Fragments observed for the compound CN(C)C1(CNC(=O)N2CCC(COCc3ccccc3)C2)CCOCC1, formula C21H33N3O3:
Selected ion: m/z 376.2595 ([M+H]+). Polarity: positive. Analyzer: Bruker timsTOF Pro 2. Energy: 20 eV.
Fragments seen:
Peak	m/e	Intensity
1	376.2607	100
2	331.2026	59
3	192.1390	40
4	185.1292	28
5	218.1187	5
6	91.0553	3
7	128.0714	2
